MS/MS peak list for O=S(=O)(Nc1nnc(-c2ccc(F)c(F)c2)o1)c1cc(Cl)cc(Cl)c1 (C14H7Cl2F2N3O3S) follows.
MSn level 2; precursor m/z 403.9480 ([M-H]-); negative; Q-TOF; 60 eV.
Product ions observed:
**S [30-100%]** 144.9616 [C6H3Cl2-], 148.9912, 160.9571, 184.9681, 248.9297
**M [5-30%]** 103.9683, 113.0139, 208.9228 [C6H3Cl2O2S-]
CCS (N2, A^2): 183.6
